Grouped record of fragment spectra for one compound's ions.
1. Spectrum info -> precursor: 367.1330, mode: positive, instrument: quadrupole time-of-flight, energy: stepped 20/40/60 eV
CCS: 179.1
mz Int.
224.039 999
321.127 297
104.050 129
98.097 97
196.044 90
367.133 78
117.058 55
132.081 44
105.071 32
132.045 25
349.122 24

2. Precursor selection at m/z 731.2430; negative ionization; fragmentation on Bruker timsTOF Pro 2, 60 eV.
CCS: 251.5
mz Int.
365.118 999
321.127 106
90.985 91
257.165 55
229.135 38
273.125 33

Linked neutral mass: 366.1257 from 367.1330 as [M+H]+; 366.1251 from 731.2430 as [2M-H]-
Formula	C17H22N2O5S
Fragments	from the [2M-H]- precursor, 365.118 C17H21N2O5S-; 273.125 C15H17N2O3-; 229.135 C14H17N2O-; 90.985 C2H3O2S-
Name	1-[3-(1,1-dioxo-1lambda6,2-thiazolidin-2-yl)benzamido]cyclohexane-1-carboxylic acid
Smiles	O=C(NC1(C(=O)O)CCCCC1)c1cccc(N2CCCS2(=O)=O)c1
